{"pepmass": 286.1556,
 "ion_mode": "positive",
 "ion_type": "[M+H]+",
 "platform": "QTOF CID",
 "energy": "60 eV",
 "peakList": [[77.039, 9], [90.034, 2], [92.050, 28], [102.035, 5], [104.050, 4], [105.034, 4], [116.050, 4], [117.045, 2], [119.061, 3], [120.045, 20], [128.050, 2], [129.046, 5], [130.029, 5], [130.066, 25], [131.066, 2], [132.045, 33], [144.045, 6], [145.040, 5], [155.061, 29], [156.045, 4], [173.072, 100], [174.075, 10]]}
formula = C16H19N3O2
diagnostic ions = 77.039 = phenyl
smiles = CC(NC(=O)CCc1nc2ccccc2c(=O)[nH]1)C1CC1
